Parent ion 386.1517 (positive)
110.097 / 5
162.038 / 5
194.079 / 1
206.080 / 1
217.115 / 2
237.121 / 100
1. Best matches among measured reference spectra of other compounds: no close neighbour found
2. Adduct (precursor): [M+H]+
3. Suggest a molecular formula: C18H22F3N3OS
4. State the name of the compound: 3,3,3-trifluoro-N-({1-[(5-methyl-1,3-benzothiazol-2-yl)methyl]piperidin-3-yl}methyl)propanamide
5. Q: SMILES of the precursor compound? Cc1ccc2sc(CN3CCCC(CNC(=O)CC(F)(F)F)C3)nc2c1
6. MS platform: Bruker timsTOF Pro 2
7. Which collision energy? 40 eV
8. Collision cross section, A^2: 186.8
